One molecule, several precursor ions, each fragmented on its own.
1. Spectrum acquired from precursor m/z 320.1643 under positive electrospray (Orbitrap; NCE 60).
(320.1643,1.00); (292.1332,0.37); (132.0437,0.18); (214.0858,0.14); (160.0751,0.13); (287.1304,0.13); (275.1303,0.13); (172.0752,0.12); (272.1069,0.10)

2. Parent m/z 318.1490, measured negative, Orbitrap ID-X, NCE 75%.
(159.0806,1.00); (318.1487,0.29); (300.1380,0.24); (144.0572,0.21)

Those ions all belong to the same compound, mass 319.1570 from 320.1643 as [M+H]+; 319.1563 from 318.1490 as [M-H]-.
FORMULA: C21H21NO2
FRAGMENTS: from the [M-H]- precursor, 300.1380 C21H18NO-
SMILES: Cc1cc(C)c(-c2c(O)c3cccc4c3n(c2=O)CCC4)c(C)c1
